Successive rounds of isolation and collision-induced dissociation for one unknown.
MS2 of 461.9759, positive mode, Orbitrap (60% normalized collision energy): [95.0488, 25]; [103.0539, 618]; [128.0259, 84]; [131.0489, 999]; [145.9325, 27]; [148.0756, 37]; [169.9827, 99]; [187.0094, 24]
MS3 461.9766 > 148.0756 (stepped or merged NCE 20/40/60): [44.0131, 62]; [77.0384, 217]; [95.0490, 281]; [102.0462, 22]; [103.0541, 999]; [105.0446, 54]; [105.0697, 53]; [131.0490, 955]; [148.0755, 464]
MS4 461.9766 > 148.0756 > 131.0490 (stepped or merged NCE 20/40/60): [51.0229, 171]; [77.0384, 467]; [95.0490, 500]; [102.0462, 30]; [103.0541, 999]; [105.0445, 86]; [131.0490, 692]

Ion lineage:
C18H16Cl4N3OS+ -(C9H6Cl4N2S)-> C9H10NO+ -(H3N)-> C9H7O+
Which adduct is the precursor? [M+H]+. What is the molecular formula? C18H15Cl4N3OS. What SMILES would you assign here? c1(NC(=S)NC(NC(=O)C=Cc2ccccc2)C(Cl)(Cl)Cl)ccc(Cl)cc1.
